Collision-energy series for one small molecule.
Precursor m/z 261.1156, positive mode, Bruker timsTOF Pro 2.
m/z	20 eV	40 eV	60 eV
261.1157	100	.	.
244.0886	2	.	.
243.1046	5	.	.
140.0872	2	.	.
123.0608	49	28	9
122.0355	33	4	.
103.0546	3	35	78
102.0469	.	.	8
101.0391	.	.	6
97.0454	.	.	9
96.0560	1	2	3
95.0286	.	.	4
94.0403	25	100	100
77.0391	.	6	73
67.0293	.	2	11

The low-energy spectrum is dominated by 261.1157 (C13H14FN4O+), the high-energy spectrum by 94.0403 (C4H4N3+).
Q: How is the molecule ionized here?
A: [M+H]+
Q: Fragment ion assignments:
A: 123.0608 C8H8F+; 122.0355 C5H4N3O+; 103.0546 C8H7+; 94.0403 C4H4N3+; 77.0391 C6H5+
Q: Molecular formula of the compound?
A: C13H13FN4O
Q: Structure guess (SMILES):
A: Nc1nccnc1C(=O)NCCc1ccccc1F
